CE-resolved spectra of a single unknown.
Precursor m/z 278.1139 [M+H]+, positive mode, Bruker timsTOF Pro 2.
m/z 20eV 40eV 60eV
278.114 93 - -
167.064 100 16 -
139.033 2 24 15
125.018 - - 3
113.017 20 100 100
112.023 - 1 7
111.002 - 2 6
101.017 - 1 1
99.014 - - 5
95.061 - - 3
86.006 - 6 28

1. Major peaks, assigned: 86.006 C3H4NS+
2. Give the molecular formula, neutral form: C11H17F2N3OS
3. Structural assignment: OCC(F)(F)CNC1CCN(c2nccs2)CC1
